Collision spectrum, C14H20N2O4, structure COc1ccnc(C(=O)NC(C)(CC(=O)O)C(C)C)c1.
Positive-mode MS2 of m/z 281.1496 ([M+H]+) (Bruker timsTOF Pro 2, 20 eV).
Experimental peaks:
tall, over 30%: 153.0665
medium, 5 to 30%: 108.0452; 111.0811; 136.0402; 221.1295; 263.1399; 281.1506
short, up to 5%: 83.0863; 129.0917; 135.0558; 179.0461
CCS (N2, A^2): 164.0
